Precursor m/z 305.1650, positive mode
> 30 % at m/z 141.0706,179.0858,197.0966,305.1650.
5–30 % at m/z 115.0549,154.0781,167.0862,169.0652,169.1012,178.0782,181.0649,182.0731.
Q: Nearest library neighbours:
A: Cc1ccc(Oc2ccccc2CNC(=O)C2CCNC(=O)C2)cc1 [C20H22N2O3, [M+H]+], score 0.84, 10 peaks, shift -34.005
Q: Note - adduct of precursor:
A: [M+H]+
Q: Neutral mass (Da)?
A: 304.1576
Q: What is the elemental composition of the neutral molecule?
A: C20H20N2O
Q: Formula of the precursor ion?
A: C20H21N2O+
Q: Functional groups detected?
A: secondary amine, benzene ring, pyridine
Q: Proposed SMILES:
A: c1ccc2c3c(ccc2c1)C(NCc1ccncc1)CCCO3
Q: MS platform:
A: Bruker timsTOF Pro 2
Q: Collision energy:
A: 20/40/60 eV combined
Q: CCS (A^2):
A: 165.0
